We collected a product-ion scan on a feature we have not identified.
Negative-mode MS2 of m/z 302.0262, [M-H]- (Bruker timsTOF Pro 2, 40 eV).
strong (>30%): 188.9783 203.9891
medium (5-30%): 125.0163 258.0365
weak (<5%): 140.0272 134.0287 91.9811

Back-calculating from [M-H]-, 302.0262 + 1.0073 yields a neutral mass of 303.0335 Da.
Taking C12H14ClNO4S from the 62 candidates at 10 ppm (+0.9 ppm error, RDBE 6).
Fragment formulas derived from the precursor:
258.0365 C11H13ClNO2S-, loss of carbon dioxide (CO2)
203.9891 C7H7ClNO2S-, loss of C5H6O2
188.9783 C7H6ClO2S-, loss of C5H7NO2
125.0163 C7H6Cl-, loss of C5H7NO4S
The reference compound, c1cc(Cl)cc(S(=O)(=O)N2CCC(C(=O)O)C2)c1C, has the formula C12H14ClNO4S.
